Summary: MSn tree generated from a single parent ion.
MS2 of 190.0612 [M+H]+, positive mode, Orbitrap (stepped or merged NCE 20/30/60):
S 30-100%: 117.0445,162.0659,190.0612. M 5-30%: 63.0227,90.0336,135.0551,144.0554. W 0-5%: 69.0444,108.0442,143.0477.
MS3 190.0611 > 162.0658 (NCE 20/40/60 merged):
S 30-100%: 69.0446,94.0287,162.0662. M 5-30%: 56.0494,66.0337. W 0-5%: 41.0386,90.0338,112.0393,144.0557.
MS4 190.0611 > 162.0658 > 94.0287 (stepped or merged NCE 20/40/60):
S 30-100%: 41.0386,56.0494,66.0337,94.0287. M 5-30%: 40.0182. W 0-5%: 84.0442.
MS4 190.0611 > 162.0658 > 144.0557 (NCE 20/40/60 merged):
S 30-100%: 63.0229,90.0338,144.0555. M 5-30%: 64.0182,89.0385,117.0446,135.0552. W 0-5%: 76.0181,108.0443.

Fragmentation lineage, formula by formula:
C9H8N3O2+ -(CO)-> C8H8N3O+ -(C3H4N2)-> C5H4NO+
C9H8N3O2+ -(CO)-> C8H8N3O+ -(H2O)-> C8H6N3+
Formula: C9H7N3O2
Smiles: O=C(O)c1cccc(-n2cccn2)n1
